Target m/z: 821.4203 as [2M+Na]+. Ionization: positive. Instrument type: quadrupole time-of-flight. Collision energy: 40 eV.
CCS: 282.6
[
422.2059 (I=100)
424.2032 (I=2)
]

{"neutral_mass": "399.2158", "formula": "C22H29N3O4"}
